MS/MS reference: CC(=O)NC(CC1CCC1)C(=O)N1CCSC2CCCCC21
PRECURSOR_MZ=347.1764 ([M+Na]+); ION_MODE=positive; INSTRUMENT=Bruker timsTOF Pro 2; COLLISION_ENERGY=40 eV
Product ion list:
strong (>30%): 96.0813 123.0523 123.0566 137.0705 138.0677
medium (5-30%): 202.1337
weak (<5%): 208.9748
